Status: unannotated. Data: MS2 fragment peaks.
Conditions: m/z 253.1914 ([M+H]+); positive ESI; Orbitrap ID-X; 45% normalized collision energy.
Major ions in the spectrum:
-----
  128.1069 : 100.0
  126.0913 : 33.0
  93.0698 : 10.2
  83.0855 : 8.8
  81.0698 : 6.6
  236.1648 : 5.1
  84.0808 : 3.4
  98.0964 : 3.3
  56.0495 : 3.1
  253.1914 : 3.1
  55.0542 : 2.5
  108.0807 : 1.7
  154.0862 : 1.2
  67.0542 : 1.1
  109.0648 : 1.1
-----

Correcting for [M+H]+, the parent compound comes out at 253.1914 - 1.0073 = 252.1841 Da.
Against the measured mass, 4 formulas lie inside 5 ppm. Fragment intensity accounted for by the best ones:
C7H24N8S -1.3 ppm, 15%
C14H24N2O2 +1.4 ppm, 100%
C11H25FN2O3 -3.2 ppm, 3%
C9H25ClN6 +4.8 ppm, 4%
C14H24N2O2 explains m/z 128.1069 as C7H14NO+, a fragment for which C7H24N8S has no subformula.
Given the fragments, C14H24N2O2 is the most plausible formula (+1.4 ppm; RDBE 4).
Fragment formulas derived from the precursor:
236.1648 C14H22NO2+, loss of ammonia (H3N)
128.1069 C7H14NO+, loss of C7H11NO
126.0913 C7H12NO+, loss of C7H13NO
98.0964 C6H12N+, loss of C8H13NO2
93.0698 C7H9+, loss of C7H16N2O2
84.0808 C5H10N+, loss of C9H15NO2; tetrahydropyridinium (piperidine type)
83.0855 C6H11+, loss of C8H14N2O2
81.0698 C6H9+, loss of C8H16N2O2
56.0495 C3H6N+, loss of C11H19NO2
Substructure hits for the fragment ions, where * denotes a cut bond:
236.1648 *C1CCCC(C(=O)N2C3CCC2CC(O)C3)C1
98.0964 *C1CCCC(N)C1
84.0808 *CCCC(N)C*
83.0855 *C1CCCC(*)C1
Everything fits NC1CCCC(C(=O)N2C3CCC2CC(O)C3)C1, a C14H24N2O2 molecule.
